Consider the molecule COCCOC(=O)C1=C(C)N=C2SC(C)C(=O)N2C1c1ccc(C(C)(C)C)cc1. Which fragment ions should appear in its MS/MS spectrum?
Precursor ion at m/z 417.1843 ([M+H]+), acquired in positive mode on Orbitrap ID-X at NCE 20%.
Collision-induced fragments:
productMz = { 155.048,211.111,341.132,417.184 };
intensity = { 6,10,15,100 };
assignment = ["","","C19H21N2O2S+","C22H29N2O4S+"]
